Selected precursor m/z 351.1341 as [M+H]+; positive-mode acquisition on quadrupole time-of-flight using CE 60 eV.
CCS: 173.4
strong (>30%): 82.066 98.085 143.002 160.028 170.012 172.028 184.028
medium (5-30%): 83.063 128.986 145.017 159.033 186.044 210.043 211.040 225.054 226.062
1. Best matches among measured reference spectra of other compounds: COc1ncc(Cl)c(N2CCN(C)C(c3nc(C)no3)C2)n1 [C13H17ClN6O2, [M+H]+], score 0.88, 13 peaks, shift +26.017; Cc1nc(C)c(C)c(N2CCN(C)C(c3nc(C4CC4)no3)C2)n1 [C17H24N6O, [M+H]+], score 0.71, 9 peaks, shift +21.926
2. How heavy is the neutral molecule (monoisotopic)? 350.1258
3. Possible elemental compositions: C12H19F5N2O4 (+0.9 ppm), C14H24Cl2N4O2 (-2.3 ppm), C15H19ClN6O2 (+2.9 ppm), C12H23Cl2F3N4 (+4.7 ppm), C10H19FN8O3S (-4.7 ppm); 89 CHNOPSFCl formulas within 10 ppm
4. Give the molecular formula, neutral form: C15H19ClN6O2
5. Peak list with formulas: 186.044 C7H9ClN3O+; 184.028 C7H7ClN3O+; 172.028 C6H7ClN3O+; 170.012 C6H5ClN3O+; 160.028 C5H7ClN3O+; 143.002 C5H4ClN2O+; 98.085 C5H10N2+; 82.066 C5H8N+
6. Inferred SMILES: COc1ncc(Cl)c(N2CCN(C)C(c3nc(C4CC4)no3)C2)n1
7. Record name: 5-chloro-4-[3-(3-cyclopropyl-1,2,4-oxadiazol-5-yl)-4-methylpiperazin-1-yl]-2-methoxypyrimidine
